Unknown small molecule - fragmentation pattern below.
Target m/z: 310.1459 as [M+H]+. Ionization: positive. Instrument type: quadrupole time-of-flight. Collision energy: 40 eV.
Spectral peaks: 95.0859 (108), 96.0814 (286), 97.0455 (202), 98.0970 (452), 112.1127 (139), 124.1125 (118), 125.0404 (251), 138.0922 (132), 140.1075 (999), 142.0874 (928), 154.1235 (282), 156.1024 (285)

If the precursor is [M+H]+, then M = 310.1459 - 1.0073 = 309.1386 Da.
Mass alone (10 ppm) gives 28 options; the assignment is C16H20FNO4, error +3.2 ppm, RDBE 7.
Main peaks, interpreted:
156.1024 C8H14NO2+, loss of C8H7FO2
142.0874 C7H12NO2+, loss of C9H9FO2
140.1075 C8H14NO+, loss of C8H7FO3
98.0970 C6H12N+, loss of C10H9FO4
96.0814 C6H10N+, loss of C10H11FO4
Substructures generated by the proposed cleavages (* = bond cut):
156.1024 *N1CCCC(CC(=O)O)CC1
98.0970 *C1CCCN(*)CC1
96.0814 *C1CCCN(*)CC1
Verdict: C1CC(CC(=O)O)CCCN1C(=O)COc1ccccc1F (formula C16H20FNO4).
